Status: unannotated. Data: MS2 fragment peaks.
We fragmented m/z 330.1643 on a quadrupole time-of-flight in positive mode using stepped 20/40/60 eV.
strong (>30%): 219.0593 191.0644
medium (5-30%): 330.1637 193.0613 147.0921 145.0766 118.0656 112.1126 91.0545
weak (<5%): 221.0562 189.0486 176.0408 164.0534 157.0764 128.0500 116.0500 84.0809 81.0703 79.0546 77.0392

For [M+H]+ the neutral molecule weighs 330.1643 - 1.0073 = 329.1570.
Formula: C18H23N3OS, +2.6 ppm, RDBE 9 (one of 40 candidates at 10 ppm).
Reading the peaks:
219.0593 C11H11N2OS+, loss of C7H13N
191.0644 C10H11N2S+, loss of C8H13NO
147.0921 C9H11N2+, loss of C9H13NOS
145.0766 C9H9N2+, loss of C9H15NOS
118.0656 C8H8N+, loss of C10H16N2OS
112.1126 C7H14N+, loss of C11H10N2OS
91.0545 C7H7+, loss of C11H17N3OS
Verdict: 2-[(3-cyano-4,5,6-trimethylpyridin-2-yl)sulfanyl]-N-(cyclopent-1-en-1-yl)-N-ethylacetamide, formula C18H23N3OS, SMILES S(CC(=O)N(CC)C1=CCCC1)c1nc(C)c(C)c(C)c1C#N.
